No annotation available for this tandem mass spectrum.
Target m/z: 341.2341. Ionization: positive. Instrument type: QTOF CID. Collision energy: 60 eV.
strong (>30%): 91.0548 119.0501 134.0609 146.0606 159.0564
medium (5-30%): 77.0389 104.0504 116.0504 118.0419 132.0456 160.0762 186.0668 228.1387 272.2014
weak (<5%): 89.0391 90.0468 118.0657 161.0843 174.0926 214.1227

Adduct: [M+H]+
Formula: C20H28N4O
Smiles: CCC1(CC)CCCN(C(=O)c2ccccc2Cn2cncn2)CC1
Name: 4,4-diethyl-1-{2-[(1H-1,2,4-triazol-1-yl)methyl]benzoyl}azepane
